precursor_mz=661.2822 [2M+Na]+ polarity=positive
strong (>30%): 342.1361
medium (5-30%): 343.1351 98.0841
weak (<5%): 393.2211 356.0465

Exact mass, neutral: 319.1467. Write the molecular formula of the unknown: C15H21N5OS. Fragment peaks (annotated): 342.1361 C15H21N5NaOS+; 98.0841 C5H10N2+. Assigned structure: CCc1ncc(C(=O)N2CCN(C)C(c3nccn3C)C2)s1. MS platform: Bruker timsTOF Pro 2. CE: 60 eV. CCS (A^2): 250.2.
